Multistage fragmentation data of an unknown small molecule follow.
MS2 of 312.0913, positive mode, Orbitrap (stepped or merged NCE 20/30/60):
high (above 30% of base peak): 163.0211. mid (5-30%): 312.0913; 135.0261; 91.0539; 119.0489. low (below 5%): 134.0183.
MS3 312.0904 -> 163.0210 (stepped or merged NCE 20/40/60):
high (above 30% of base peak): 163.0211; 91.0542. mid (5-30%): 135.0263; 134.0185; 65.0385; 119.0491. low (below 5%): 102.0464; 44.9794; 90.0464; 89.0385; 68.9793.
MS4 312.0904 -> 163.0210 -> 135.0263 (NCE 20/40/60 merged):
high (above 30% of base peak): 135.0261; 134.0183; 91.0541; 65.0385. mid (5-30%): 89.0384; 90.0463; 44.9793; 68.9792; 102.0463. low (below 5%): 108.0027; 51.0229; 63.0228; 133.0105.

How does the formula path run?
C15H14N5OS+ -(C6H7N5)-> C9H7OS+ -(CO)-> C8H7S+
Adduct: [M+H]+
Formula: C15H13N5OS
Smiles: Cc1cc(NCc2cc(-c3ccco3)cs2)n2ncnc2n1
